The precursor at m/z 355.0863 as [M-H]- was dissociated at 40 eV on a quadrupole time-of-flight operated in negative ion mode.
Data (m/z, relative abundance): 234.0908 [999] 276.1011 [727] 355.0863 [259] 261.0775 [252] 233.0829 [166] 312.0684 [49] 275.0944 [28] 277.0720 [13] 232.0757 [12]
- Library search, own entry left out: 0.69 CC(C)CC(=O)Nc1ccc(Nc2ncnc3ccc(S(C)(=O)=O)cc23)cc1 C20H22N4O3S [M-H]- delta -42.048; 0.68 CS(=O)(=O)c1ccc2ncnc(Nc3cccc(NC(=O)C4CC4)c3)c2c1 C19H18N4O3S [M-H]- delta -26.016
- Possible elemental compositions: C17H16N4O3S (-2.1 ppm), C13H18ClN6O2P (+5.2 ppm), C12H11F3N8O2 (-6.0 ppm), C14H26Cl2N2S2 (+6.0 ppm), C10H20ClF3N2O6 (-7.4 ppm); 118 CHNOPSFCl formulas within 10 ppm
- Chemical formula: C17H16N4O3S
- Elucidated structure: S(C)(=O)(=O)c1ccc2ncnc(Nc3ccc(NC(C)=O)cc3)c2c1
